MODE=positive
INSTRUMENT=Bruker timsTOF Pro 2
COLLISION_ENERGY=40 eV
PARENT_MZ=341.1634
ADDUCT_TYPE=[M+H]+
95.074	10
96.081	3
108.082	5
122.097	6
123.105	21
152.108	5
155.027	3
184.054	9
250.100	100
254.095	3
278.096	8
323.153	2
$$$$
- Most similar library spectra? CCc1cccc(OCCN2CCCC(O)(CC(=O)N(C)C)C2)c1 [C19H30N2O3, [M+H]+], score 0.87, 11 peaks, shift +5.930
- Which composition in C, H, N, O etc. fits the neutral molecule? C17H25ClN2O3
- What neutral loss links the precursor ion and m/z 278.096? C2H9NO
- Inferred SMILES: N(C)(C)C(=O)CC1(O)CCCN(CCOc2ccc(Cl)cc2)C1
- So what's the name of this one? 2-{1-[2-(4-chlorophenoxy)ethyl]-3-hydroxypiperidin-3-yl}-N,N-dimethylacetamide
